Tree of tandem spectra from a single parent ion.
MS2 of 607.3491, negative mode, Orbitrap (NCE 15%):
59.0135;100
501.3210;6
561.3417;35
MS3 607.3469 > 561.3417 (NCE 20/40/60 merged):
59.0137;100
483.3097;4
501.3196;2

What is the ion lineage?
C33H51O10- -(CH2O2)-> C32H49O8-
{"adduct": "[M+HCOO]-", "formula": "C32H50O8", "smiles": "CC(=O)OC(C)(C)CCC(=O)C(C)(O)C1C(O)CC2(C)C3CC=C4C(CC(O)C(O)C4(C)C)C3(C)C(=O)CC12C", "name": "Cucurbitacin IIa", "reported_from": "Hemsleya pengxianensis, Hemsleya graciliflora and others"}
